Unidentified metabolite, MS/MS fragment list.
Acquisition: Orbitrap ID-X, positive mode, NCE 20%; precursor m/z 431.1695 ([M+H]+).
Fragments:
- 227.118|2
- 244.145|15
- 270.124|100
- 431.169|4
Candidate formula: C22H21F3N4O2. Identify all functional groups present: lactam, urea, benzene ring, piperidine, trifluoromethyl. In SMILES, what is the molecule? C(F)(F)(F)c1ccccc1NC(=O)N1CCC2(CC1)N=C(c1cccc(C)c1)C(=O)N2.
